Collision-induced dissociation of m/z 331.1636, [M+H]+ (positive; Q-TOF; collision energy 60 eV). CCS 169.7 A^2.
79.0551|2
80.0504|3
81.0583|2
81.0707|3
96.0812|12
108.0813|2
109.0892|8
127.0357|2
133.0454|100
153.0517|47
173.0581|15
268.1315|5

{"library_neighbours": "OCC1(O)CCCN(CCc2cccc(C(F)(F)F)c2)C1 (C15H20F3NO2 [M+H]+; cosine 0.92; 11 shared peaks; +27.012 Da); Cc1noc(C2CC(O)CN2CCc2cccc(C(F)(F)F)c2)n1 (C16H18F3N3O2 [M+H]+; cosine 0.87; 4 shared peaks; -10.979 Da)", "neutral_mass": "330.1555", "candidate_formulas": "C12H23N6O3P (-1.8 ppm), C16H21F3N2O2 (+2.5 ppm), C14H29F2O2PS (-9.3 ppm); 47 CHNOPSFCl formulas within 10 ppm", "formula": "C16H21F3N2O2", "fragments": "268.1315 C15H17F3N+; 173.0581 C9H8F3+; 109.0892 C7H11N+; 96.0812 C6H10N+", "smiles": "C1(O)(CC(N)=O)CCCN(CCc2cccc(C(F)(F)F)c2)C1"}
